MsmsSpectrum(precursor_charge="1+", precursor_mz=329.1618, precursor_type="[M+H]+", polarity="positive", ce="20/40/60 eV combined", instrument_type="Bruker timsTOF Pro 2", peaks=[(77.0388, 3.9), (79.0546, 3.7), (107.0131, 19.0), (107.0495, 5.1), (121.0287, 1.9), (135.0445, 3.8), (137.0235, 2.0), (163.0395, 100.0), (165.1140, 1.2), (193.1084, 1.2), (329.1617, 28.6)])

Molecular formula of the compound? C17H20N4O3. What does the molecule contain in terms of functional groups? amide; benzene ring; piperidine. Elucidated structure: Cn1cnnc1C1CCN(C(=O)c2cccc3c2OCCO3)CC1.
